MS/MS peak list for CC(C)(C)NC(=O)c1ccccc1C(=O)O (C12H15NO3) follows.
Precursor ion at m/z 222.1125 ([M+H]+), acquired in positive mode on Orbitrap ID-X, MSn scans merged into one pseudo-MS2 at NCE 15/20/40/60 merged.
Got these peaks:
strong (>30%): 65.039 75.023 [C6H3+] 102.034 [C7H4N+] 121.028 [C7H5O2+] 130.029 [C8H4NO+] 130.040 148.039 [C8H6NO2+] 149.023 [C8H5O3+]
